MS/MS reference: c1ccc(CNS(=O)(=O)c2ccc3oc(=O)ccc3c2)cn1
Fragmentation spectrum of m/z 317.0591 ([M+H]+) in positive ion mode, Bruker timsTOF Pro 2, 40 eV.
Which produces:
Major	79.0420	107.0609
Moderate	92.0499	317.0588
